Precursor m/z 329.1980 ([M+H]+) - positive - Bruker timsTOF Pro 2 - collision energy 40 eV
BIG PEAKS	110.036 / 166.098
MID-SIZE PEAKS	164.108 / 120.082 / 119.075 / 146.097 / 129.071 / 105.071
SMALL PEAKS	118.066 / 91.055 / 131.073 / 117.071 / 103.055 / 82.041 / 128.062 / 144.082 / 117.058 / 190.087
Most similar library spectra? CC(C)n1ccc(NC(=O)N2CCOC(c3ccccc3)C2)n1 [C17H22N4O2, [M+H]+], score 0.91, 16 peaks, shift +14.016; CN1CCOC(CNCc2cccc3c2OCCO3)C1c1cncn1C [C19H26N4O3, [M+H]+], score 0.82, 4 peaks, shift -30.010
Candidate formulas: C18H24N4O2 (+2.4 ppm), C13H30FN2O4P (-6.1 ppm), C11H29N4O5P (+9.6 ppm); 30 CHNOPSFCl formulas within 10 ppm
Best-fit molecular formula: C18H24N4O2
Major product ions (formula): 166.098 C8H12N3O+; 164.108 C10H14NO+; 146.097 C10H12N+; 129.071 C10H9+; 120.082 C8H10N+; 119.075 C8H9N+; 110.036 C4H4N3O+; 105.071 C8H9+
Marker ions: 91.055 = benzyl/tropylium
Index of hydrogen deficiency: 9
Give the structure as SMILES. CC(C)Cn1cc(NC(=O)N2CCOC(c3ccccc3)C2)cn1
